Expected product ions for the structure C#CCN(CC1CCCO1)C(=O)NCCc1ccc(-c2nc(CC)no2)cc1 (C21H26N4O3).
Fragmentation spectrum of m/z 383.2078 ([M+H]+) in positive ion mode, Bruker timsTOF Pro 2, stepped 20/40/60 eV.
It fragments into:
m/e | rel. int.
--- | ---
67.054 | 4
80.050 | 2
82.065 | 2
85.065 | 15
93.058 | 3
94.066 | 7
107.073 | 3
122.097 | 8
140.108 | 100
166.086 | 2
383.208 | 9
CCS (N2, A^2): 190.8
